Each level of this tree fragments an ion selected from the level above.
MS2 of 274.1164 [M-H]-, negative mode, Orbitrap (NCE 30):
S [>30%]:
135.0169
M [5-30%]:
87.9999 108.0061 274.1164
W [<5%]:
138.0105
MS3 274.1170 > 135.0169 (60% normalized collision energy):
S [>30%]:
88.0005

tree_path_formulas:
C12H15F3N3O- -(C8H13NO)-> C4H2F3N2-
Elemental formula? C12H16F3N3O. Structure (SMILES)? CC(C)C1CC(NC(=O)c2[nH]ncc2C(F)(F)F)C1.
